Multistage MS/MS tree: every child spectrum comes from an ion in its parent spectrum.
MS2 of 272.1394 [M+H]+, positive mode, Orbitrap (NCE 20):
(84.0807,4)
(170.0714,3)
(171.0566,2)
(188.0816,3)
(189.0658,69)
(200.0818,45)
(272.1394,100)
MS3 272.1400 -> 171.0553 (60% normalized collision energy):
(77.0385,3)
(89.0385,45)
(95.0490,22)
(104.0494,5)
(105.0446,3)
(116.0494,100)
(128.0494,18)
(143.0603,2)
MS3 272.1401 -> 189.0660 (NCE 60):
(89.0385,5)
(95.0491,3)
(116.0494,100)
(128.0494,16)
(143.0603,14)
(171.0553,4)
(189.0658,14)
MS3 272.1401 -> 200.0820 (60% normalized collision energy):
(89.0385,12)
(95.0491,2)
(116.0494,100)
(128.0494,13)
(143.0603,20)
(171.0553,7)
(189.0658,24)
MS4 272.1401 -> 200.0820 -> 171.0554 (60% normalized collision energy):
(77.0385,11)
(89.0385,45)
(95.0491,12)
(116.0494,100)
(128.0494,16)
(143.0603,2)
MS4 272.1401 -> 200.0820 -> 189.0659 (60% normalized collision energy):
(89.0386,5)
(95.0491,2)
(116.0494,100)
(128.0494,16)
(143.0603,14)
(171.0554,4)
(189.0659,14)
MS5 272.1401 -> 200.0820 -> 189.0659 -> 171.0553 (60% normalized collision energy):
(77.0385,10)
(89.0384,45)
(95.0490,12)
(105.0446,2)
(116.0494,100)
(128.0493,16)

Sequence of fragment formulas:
C15H18N3O2+ -(C5H11NO)-> C10H7N2O+
C15H18N3O2+ -(C4H8O)-> C11H10N3O+ -(CH3N)-> C10H7N2O+
What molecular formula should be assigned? C15H17N3O2. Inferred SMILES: c1nc(-c2ccccc2)[nH]c1C(=O)NCC1(C)COC1.
